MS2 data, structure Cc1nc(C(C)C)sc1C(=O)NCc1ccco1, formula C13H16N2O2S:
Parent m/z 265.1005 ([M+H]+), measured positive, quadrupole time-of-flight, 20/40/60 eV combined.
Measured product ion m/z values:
# big peaks
185.075 [C8H13N2OS+], 265.101 [C13H17N2O2S+]
# mid-size peaks
81.034 [C5H5O+], 126.038 [C6H8NS+], 127.046 [C6H9NS+], 142.069 [C7H12NS+], 168.048 [C8H10NOS+], 169.045 [C7H9N2OS+], 170.051 [C7H10N2OS+], 197.075 [C9H13N2OS+]
# small peaks
70.995, 87.026, 100.022 [C4H6NS+], 140.053 [C7H10NS+], 141.060 [C7H11NS+]
Ion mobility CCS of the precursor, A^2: 164.9
